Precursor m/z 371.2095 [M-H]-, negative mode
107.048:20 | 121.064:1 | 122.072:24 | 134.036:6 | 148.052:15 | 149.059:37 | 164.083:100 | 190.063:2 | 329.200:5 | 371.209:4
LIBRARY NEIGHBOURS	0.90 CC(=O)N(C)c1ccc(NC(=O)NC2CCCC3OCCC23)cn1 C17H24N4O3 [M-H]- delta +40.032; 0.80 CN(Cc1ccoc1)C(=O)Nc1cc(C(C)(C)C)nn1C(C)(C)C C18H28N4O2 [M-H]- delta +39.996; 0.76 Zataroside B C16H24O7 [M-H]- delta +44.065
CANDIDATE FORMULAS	C20H28N4O3 (+1.7 ppm), C17H35ClF2N2S (-2.6 ppm), C10H26F2N10O3 (+2.8 ppm), C20H28F4N2 (-5.6 ppm); 49 CHNOPSFCl formulas within 10 ppm
FORMULA	C20H28N4O3
GROUPS	amide; urea; pyridine
NAME	N-[6-(N-methylacetamido)pyridin-3-yl]-1-(oxan-4-yl)-2-azaspiro[3.3]heptane-2-carboxamide
SMILES	CC(=O)N(C)c1ccc(NC(=O)N2CC3(CCC3)C2C2CCOCC2)cn1
INSTRUMENT	Bruker timsTOF Pro 2
COLLISION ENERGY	40 eV
CCS	223.3
